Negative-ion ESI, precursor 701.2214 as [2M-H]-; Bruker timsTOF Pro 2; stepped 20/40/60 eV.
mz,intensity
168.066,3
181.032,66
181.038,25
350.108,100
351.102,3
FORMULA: C17H21NO5S
GROUPS: carboxylic acid; amide; sulfone; benzene ring; pyrrolidine
SMILES: C1Cc2ccc(S(=O)(=O)CCC(=O)N3CCC(C(=O)O)C3)cc2C1
